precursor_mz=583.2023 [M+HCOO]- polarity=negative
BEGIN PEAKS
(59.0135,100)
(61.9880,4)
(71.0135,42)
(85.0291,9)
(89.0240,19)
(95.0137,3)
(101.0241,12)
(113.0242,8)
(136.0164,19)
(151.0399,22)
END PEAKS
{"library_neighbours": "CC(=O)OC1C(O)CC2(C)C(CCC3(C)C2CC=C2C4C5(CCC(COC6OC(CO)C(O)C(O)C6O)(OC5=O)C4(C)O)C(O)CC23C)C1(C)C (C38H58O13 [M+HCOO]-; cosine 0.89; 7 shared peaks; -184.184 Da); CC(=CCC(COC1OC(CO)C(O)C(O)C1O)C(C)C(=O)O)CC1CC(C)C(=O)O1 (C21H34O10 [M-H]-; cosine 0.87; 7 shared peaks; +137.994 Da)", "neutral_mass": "538.2050", "formula": "C26H34O12", "fragments": "151.0399 C8H7O3-, 136.0164 C7H4O3-, 113.0242 C5H5O3-, 101.0241 C4H5O3-, 89.0240 C3H5O3-, 85.0291 C4H5O2-, 71.0135 C3H3O2-, 59.0135 C2H3O2-", "class": "Lignans, neolignans and related compounds / Lignan glycosides", "name": "Tanegoside (Not validated)", "smiles": "COc1cc(C2OCC(C(OC3OC(CO)C(O)C(O)C3O)c3ccc(O)c(OC)c3)C2CO)ccc1O", "instrument": "Orbitrap ID-X", "collision_energy": "NCE 60%"}
